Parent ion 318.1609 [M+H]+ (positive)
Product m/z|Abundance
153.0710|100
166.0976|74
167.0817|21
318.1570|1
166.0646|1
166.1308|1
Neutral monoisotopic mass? 317.1540. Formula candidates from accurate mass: C17H20FN3O2 (-1.0 ppm), C12H20F5N3O (+3.1 ppm), C10H20FN9S (-3.2 ppm), C14H21F2N3O3 (-4.6 ppm); 16 CHNOPSFCl formulas within 5 ppm. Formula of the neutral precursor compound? C17H20FN3O2. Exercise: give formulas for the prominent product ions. 166.0976 C8H12N3O+; 153.0710 C9H10FO+. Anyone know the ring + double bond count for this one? 9. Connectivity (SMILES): COc1ccc(C(C)NC(=O)c2cn3c(n2)CCCC3)cc1F. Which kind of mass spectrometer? Orbitrap ID-X. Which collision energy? 20% (normalized).
